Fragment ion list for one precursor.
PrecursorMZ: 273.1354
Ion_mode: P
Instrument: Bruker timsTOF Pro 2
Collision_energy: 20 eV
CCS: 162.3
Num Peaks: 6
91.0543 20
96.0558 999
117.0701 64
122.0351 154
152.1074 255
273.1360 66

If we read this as [M+H]+, the neutral should be 273.1354 - 1.0073 = 272.1281 Da.
Mass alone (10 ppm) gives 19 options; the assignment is C14H16N4O2, error +2.9 ppm, RDBE 9.
The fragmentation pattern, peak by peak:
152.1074 C9H14NO+, loss of C5H3N3O
122.0351 C5H4N3O+, loss of C9H13NO
117.0701 C9H9+, loss of C5H8N4O2
96.0558 C4H6N3+, loss of C10H11NO2
Likely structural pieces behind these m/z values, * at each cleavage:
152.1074 *NC(CO)Cc1ccccc1
122.0351 *C(=O)Nc1cccnn1
117.0701 *CC(*)Cc1ccccc1
96.0558 *Nc1cccnn1
Confirmed: O=C(Nc1cccnn1)NC(CO)Cc1ccccc1 (C14H16N4O2).
A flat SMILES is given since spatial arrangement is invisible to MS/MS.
